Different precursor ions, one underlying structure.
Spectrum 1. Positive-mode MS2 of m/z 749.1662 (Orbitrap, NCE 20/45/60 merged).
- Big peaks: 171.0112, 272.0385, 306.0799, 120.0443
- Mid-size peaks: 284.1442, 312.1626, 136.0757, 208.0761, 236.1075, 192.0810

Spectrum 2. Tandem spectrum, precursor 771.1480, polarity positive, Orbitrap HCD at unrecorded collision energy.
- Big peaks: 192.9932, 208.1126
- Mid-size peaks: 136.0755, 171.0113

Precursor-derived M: 748.1589 from 749.1662 as [M+H]+; 748.1588 from 771.1480 as [M+Na]+.
formula	C37H36N2O9S3
fragments	from the [M+H]+ precursor, 272.0385 C14H10NO3S+, 171.0112 C7H7O3S+
class	Benzene and substituted derivatives / Phenylmethylamines
smiles	[O-]S(=O)(=O)c1cccc(CN(CC)c2ccc(C(=C3C=CC(=[N+](CC)Cc4cccc(S(=O)(=O)O)c4)C=C3)c3ccccc3S(=O)(=O)O)cc2)c1
name	Brillant blue
